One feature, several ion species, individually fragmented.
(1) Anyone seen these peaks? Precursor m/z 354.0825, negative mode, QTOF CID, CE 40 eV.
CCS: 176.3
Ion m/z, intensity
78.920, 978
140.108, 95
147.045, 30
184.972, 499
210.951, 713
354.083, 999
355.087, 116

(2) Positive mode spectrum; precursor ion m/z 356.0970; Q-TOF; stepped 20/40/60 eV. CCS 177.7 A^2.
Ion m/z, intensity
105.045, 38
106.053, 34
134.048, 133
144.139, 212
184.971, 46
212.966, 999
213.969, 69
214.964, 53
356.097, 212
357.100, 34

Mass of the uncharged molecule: 355.0898 from 354.0825 as [M-H]-; 355.0897 from 356.0970 as [M+H]+.
formula: C15H22BrN3O2
fragments: from the [M-H]- precursor, 210.951 C7H4BrN2O-; 184.972 C6H6BrN2-; 140.108 C8H14NO-; 78.920 Br-
name: N-(5-bromo-2-methylpyridin-3-yl)-4-(2-hydroxyethyl)azepane-1-carboxamide
smiles: C(CO)C1CCCN(C(=O)Nc2cc(Br)cnc2C)CC1
